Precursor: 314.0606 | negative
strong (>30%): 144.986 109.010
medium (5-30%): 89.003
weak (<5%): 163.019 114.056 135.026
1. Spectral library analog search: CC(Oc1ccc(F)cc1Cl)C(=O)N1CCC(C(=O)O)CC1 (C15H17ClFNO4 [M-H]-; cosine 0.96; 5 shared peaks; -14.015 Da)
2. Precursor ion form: [M-H]-
3. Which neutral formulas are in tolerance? C14H15ClFNO4 (+1.6 ppm), C23H9NO (-1.7 ppm), C9H15ClF5NO3 (+5.8 ppm); 64 CHNOPSFCl formulas within 10 ppm
4. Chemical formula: C14H15ClFNO4
5. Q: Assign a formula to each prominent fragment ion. 144.986 C6H3ClFO-; 109.010 C6H2FO-; 89.003 C6HO-
6. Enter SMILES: CC(Oc1ccc(F)cc1Cl)C(=O)N1CCCC1C(=O)O
7. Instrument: Bruker timsTOF Pro 2
8. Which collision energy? 60 eV
9. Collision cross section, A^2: 242.4
